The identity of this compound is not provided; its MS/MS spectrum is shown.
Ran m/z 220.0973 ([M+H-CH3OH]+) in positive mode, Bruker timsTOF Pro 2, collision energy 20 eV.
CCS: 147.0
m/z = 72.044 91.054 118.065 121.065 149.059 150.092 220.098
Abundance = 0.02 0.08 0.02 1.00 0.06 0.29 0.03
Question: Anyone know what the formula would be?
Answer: C13H17NO4
Question: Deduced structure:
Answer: COC(=O)CCNC(=O)Cc1ccccc1OC
